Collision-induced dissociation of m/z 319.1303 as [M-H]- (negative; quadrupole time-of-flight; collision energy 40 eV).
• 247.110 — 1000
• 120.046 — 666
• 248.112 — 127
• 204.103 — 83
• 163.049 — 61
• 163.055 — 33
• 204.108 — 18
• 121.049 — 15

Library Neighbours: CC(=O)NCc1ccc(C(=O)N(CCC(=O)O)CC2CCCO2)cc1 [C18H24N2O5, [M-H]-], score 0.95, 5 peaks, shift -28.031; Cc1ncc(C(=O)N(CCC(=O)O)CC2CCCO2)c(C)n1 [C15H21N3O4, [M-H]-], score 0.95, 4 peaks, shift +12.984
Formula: C16H20N2O5
Name: 3-[1-(3-carbamoylphenyl)-N-[(oxolan-2-yl)methyl]formamido]propanoic acid
Smiles: C(CN(CC1CCCO1)C(=O)c1cccc(C(N)=O)c1)C(=O)O
